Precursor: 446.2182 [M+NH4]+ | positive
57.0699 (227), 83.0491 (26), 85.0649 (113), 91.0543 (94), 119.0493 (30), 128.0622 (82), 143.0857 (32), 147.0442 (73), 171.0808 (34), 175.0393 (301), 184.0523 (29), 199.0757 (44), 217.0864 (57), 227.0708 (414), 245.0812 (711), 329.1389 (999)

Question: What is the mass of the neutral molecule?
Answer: 428.1835
Question: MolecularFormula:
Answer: C24H28O7
Question: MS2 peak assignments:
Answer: 329.1389 C19H21O5+, 245.0812 C14H13O4+, 227.0708 C14H11O3+
Question: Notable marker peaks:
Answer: 91.0543 = benzyl/tropylium, 57.0699 = butyl cation
Question: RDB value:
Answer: 11
Question: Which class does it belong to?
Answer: Coumarins and derivatives / Pyranocoumarins
Question: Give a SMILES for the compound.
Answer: c1(=O)ccc2ccc3c(c2o1)C(OC(=O)C=C(C)C)C(OC(=O)CC(C)C)C(C)(C)O3
Question: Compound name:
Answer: [8,8-dimethyl-10-(3-methylbut-2-enoyloxy)-2-oxo-9,10-dihydropyrano[2,3-f]chromen-9-yl] 3-methylbutanoate
Question: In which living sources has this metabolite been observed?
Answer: Glehnia littoralis
Question: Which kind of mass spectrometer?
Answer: Orbitrap ID-X, MSn scans merged into one pseudo-MS2
Question: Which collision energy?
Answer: stepped or merged NCE 15/20/30/40/60
